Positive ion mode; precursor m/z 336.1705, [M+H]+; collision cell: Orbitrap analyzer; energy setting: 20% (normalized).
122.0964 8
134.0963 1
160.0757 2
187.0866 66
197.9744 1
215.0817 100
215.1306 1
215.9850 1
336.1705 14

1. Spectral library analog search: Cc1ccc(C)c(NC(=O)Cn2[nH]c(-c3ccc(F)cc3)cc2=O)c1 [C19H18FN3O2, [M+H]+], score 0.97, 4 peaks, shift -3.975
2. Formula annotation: C20H21N3O2
3. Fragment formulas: 215.0817 C12H11N2O2+; 187.0866 C11H11N2O+; 122.0964 C8H12N+
4. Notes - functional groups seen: amide, benzene ring, pyrazole
5. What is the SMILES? Cc1ccc(-c2cc(=O)n(CC(=O)Nc3ccc(C)c(C)c3)[nH]2)cc1
6. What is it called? N-(3,4-DIMETHYLPHENYL)-2-[3-(4-METHYLPHENYL)-5-OXO-2,5-DIHYDRO-1H-PYRAZOL-1-YL]ACETAMIDE
